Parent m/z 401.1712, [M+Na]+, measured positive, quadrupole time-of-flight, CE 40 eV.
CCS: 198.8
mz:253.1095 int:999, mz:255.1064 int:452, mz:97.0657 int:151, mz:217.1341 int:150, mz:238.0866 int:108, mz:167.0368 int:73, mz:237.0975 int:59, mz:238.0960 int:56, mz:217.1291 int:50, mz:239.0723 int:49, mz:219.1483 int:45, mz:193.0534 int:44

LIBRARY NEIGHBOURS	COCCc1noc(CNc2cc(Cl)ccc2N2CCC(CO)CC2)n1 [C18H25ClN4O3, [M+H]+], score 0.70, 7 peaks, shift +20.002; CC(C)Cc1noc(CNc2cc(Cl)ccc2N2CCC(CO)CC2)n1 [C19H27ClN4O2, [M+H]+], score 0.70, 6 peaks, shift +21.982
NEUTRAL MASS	378.1823
CANDIDATE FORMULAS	C19H35ClOS2 (+0.5 ppm), C19H27ClN4O2 (-0.7 ppm), C16H31Cl2F3N2 (+0.9 ppm), C13H27F4N4O2P (+3.2 ppm), C18H32FO3PS (+6.9 ppm); 81 CHNOPSFCl formulas within 10 ppm
FORMULA	C19H27ClN4O2
RDBE	8
SMILES	CC(C)(C)c1nc(CNc2cc(Cl)ccc2N2CCC(CO)CC2)no1
